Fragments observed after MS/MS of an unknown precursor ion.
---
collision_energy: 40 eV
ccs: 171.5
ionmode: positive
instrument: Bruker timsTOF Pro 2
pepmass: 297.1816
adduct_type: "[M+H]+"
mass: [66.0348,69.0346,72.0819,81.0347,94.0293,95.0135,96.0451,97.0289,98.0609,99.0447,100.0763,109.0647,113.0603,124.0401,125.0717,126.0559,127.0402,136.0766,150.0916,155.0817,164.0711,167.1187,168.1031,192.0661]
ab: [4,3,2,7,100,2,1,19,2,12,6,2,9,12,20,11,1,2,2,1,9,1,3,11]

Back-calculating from [M+H]+, 297.1816 - 1.0073 yields a neutral mass of 296.1743 Da.
10 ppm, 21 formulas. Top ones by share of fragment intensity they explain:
C15H24N2O4 +2.4 ppm, 88%
C9H25N6O3P +5.9 ppm, 23%
C13H21FN6O -6.0 ppm, 57%
C8H21FN8O3 +7.6 ppm, 27%
C15H25ClN4 -8.3 ppm, 42%
Assigning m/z 124.0401 as C6H6NO2+ works for C15H24N2O4; the same peak has no subformula in C13H21FN6O.
Fragments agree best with C15H24N2O4, which has 5 rings plus double bonds and a +2.4 ppm error.
Proposed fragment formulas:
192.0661 C10H10NO3+, loss of C5H15NO
126.0559 C6H8NO2+, loss of C9H17NO2
125.0717 C6H9N2O+, loss of C9H16O3
124.0401 C6H6NO2+, loss of C9H19NO2
99.0447 C5H7O2+, loss of C10H18N2O2
97.0289 C5H5O2+, loss of C10H20N2O2
94.0293 C5H4NO+, loss of C10H21NO3
Likely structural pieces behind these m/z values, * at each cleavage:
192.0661 *C(=O)C1(CNC(=O)C2(C(*)=O)CC2)CC1
126.0559 *NCC1(C(=O)OC)CC1
99.0447 *C1(C(=O)OC)CC1
97.0289 *C1(C(=O)OC)CC1
Compound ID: methyl 1-[({1-[methyl(propan-2-yl)carbamoyl]cyclopropyl}formamido)methyl]cyclopropane-1-carboxylate; molecular formula C15H24N2O4; SMILES COC(=O)C1(CNC(=O)C2(C(=O)N(C)C(C)C)CC2)CC1
